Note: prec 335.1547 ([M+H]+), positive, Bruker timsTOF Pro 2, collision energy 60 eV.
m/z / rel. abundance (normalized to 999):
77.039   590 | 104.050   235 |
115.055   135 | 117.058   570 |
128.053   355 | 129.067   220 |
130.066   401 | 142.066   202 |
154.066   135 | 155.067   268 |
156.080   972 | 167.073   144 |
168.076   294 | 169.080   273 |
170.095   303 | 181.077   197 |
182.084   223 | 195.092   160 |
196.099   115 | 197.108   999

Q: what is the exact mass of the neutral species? 334.1463. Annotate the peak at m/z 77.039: C6H5+. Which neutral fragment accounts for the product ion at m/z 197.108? C3H10N2O2S. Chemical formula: C16H22N4O2S. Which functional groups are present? sulfonamide, benzene ring, pyrazole. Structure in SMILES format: n1c(CNS(=O)(=O)N(C)CC)c2c(n1-c1ccccc1)CCC2.
